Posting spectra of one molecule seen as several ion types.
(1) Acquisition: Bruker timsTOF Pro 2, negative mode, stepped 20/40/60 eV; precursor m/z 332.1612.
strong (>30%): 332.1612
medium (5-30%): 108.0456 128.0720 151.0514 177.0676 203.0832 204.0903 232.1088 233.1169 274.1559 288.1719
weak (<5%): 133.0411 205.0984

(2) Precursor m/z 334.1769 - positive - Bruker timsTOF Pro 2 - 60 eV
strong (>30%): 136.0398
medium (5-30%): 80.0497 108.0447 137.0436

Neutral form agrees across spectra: 333.1685 from 332.1612 as [M-H]-, 333.1696 from 334.1769 as [M+H]+.
Formula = C17H23N3O4
Fragments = from the [M+H]+ precursor, 136.0398 C7H6NO2+; 108.0447 C6H6NO+; 80.0497 C5H6N+
Smiles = Cc1ccc(C(=O)NC2CC(N(CC(=O)O)CC3CC3)C2)c(=O)[nH]1
